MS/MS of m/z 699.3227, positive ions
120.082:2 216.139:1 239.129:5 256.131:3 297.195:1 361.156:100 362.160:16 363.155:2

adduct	[2M+Na]+
neutral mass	338.1664
formula	C17H26N2O3S
smiles	CC(C)NS(=O)(=O)Cc1ccccc1CNC(=O)C1CCCC1
instrument	Bruker timsTOF Pro 2
collision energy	60 eV
ccs	254.8
